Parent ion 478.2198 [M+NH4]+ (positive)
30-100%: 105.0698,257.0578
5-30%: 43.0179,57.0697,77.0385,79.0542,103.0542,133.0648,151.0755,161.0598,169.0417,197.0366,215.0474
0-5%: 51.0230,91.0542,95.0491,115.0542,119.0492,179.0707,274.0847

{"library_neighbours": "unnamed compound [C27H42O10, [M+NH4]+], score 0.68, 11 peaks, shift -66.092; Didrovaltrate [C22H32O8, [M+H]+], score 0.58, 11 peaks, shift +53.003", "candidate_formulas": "C22H33ClO8 (-0.9 ppm), C15H30ClFN6O7 (+2.4 ppm), C15H32N4O10S (+4.5 ppm); 122 CHNOPSFCl formulas within 5 ppm", "formula": "C22H33ClO8", "smiles": "CC(=O)OC1CC2C(COC(=O)CC(C)C)=COC(OC(=O)CC(C)C)C2C1(O)CCl", "name": "Chlorovaltrate K", "instrument": "Orbitrap ID-X, MSn scans merged into one pseudo-MS2", "collision_energy": "stepped or merged NCE 20/30/40/60"}
